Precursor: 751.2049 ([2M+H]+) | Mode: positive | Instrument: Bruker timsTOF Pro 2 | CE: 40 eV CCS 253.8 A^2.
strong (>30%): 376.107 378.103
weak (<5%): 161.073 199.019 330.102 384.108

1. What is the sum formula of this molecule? C18H18ClN3O4
2. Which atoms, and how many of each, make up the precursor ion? C36H37Cl2N6O8+
3. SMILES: C1(C(=O)NC(C(=O)O)c2ccc(OC)c(Cl)c2)CCc2ncncc2C1
